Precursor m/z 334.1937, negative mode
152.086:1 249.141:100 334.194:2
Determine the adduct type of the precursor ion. [M-H]-. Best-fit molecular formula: C18H26FN3O2. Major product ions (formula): 249.141 C14H18FN2O-. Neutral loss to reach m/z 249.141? C4H7NO. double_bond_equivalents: 7. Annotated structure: CC(C)NC(=O)N1CCCC1C(=O)NCCCc1cccc(F)c1. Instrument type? Bruker timsTOF Pro 2. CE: 20 eV. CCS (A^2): 185.3.
